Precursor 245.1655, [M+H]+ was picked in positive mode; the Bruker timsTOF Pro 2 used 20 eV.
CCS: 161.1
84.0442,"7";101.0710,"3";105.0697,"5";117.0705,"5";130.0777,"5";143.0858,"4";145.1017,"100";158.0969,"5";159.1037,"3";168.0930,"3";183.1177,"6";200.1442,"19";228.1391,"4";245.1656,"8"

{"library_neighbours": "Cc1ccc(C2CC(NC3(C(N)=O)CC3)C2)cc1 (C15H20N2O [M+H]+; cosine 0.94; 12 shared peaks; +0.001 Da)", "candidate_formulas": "C15H20N2O (+2.7 ppm), C13H25O2P (-4.1 ppm), C10H20F4N2 (+8.0 ppm), C8H17FN8 (+9.0 ppm); 6 CHNOPSFCl formulas within 10 ppm", "formula": "C15H20N2O", "fragments": "200.1442 C14H18N+, 145.1017 C11H13+, 84.0442 C4H6NO+", "neutral_losses": "CH3NO (formamide (or NH3 + CO)) to 200.1442", "rdbe": "7", "groups": "amide, secondary amine, benzene ring", "smiles": "Cc1cccc(C2CC(NC3(C(N)=O)CC3)C2)c1"}
